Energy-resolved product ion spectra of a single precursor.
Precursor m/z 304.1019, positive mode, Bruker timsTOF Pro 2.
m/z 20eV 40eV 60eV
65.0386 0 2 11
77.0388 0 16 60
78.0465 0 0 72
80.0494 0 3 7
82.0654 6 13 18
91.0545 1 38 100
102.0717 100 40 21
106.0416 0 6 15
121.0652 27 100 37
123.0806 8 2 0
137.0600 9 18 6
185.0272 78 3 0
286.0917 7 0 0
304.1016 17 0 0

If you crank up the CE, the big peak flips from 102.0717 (C5H9FN+) to 91.0545 (C7H7+).
Q: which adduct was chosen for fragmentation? [M+H]+. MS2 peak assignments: 185.0272 C8H9O3S+; 121.0652 C8H9O+; 106.0416 C7H6O+; 102.0717 C5H9FN+; 91.0545 C7H7+; 82.0654 C5H8N+; 78.0465 C6H6+; 77.0388 C6H5+. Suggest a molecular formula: C13H18FNO4S. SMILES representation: c1cc(S(=O)(=O)N2CC(F)CC2CO)c(C)cc1OC.
